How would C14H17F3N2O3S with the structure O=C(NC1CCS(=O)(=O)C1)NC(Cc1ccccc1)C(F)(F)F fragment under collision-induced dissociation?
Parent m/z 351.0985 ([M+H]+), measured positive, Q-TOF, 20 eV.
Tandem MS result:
mz <- c(136.0436, 136.0395, 190.0849, 138.0405, 332.1011, 137.0379, 190.0768, 173.0593, 150.0807, 351.0937)
intensity <- c(100, 31, 13, 12, 6, 6, 4, 4, 3, 3)
annotation <- c("C4H10NO2S+", NA, "C9H11F3N+", NA, "C14H18F2N2O3S+", "C3H9N2O2S+", NA, NA, NA, NA)
CCS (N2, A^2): 169.7
